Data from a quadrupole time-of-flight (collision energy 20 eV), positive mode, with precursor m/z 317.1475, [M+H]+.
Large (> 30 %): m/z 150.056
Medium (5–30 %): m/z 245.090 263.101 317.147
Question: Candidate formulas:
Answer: C15H19F3N2O2 (+1.1 ppm), C12H20F4N2O3 (-2.5 ppm), C10H20ClF3N6 (+3.8 ppm); 42 CHNOPSFCl formulas within 10 ppm
Question: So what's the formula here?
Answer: C15H19F3N2O2
Question: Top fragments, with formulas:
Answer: 263.101 C11H14F3N2O2+, 245.090 C11H12F3N2O+, 150.056 C8H8NO2+
Question: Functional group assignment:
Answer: amide; pyridine; trifluoromethyl
Question: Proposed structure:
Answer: Cc1cc(C)c(C(=O)N(CCC(F)(F)F)CC2CC2)c(=O)[nH]1
